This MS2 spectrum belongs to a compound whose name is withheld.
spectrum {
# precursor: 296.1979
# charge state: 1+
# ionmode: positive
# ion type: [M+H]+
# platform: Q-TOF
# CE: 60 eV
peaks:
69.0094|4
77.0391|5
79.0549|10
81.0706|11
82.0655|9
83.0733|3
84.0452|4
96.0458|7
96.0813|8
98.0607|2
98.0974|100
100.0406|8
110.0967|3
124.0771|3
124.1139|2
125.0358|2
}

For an [M+H]+ ion, the uncharged species has mass 296.1979 - 1.0073 = 295.1906 Da.
There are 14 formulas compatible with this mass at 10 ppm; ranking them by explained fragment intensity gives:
C15H25N3O3 +3.5 ppm, 100%
C13H22FN7 -4.9 ppm, 88%
C9H26N7O2P +7.0 ppm, 82%
C8H22FN9O2 +8.7 ppm, 82%
Evidence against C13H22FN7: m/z 100.0406 is matched only by C4H6NO2+ from C15H25N3O3.
We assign C15H25N3O3, which fits the MS/MS peaks best (+3.5 ppm; RDBE = 5).
Fragment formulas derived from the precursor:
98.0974 C6H12N+, loss of C9H14N2O3
96.0813 C6H10N+, loss of C9H16N2O3
82.0655 C5H8N+, loss of C10H18N2O3
81.0706 C6H9+, loss of C9H17N3O3
79.0549 C6H7+, loss of C9H19N3O3
Structural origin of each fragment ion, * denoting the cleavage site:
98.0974 *C1CN(*)CCC1C
96.0813 *C1CN(*)CCC1C
Structure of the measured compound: 1-(3-methoxy-4-methylpiperidin-1-yl)-3-[3-(propan-2-yl)-1,2,4-oxadiazol-5-yl]propan-1-one, C15H25N3O3, COC1CN(C(=O)CCc2nc(C(C)C)no2)CCC1C.
